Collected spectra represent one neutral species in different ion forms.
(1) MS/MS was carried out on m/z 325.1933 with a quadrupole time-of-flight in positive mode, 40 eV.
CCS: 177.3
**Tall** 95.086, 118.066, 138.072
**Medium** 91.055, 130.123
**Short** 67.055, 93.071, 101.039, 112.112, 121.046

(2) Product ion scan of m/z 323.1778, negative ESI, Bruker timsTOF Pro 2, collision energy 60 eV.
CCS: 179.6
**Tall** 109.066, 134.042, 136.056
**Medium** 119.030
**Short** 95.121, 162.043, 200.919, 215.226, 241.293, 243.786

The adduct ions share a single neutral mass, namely 324.1860 from 325.1933 as [M+H]+, 324.1851 from 323.1778 as [M-H]-.
Formula: C17H25FN2O3
Fragments: from the [M+H]+ precursor, 138.072 C8H9FN+; 130.123 C7H16NO+; 121.046 C8H6F+; 95.086 C7H11+; 91.055 C7H7+
Smiles: COC(CNC(=O)NC1CCCCC1CO)c1ccc(F)cc1
